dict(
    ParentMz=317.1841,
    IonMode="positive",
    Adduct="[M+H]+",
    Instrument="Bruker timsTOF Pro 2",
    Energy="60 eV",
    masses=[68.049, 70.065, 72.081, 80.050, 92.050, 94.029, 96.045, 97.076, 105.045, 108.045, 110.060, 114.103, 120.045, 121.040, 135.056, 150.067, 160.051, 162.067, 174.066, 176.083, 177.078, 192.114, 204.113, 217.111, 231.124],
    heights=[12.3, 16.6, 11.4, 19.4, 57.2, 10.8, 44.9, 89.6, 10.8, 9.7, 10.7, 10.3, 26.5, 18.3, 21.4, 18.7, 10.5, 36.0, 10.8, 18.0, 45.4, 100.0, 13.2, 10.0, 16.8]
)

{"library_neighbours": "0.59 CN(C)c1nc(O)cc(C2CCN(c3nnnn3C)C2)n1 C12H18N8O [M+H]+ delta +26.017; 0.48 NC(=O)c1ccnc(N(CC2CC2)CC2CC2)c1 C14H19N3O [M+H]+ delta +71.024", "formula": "C14H20N8O", "fragments": "192.114 C10H14N3O+, 177.078 C8H9N4O+, 162.067 C8H8N3O+", "groups": "pyrrolidine; pyrimidine", "smiles": "Cn1nnnc1N1CCC(c2cc(O)nc(N3CCCC3)n2)C1"}
